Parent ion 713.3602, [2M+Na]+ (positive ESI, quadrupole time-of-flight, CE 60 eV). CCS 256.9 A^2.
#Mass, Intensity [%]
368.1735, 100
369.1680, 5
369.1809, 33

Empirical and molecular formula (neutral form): C19H24FN3O2.
